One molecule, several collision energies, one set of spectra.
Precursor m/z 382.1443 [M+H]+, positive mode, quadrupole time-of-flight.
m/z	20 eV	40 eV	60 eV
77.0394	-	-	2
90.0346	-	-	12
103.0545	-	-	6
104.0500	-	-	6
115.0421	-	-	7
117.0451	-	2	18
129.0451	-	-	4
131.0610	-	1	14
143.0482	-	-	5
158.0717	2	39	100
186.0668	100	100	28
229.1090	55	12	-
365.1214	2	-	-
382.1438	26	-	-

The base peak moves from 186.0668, C10H8N3O+, at the lowest energy to 158.0717, C9H8N3+, at the highest.
MolecularFormula: C20H20ClN5O
Annotation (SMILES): Cn1cnc(-c2ccc(C(=O)N3CCNCC3c3ccccc3Cl)cc2)n1
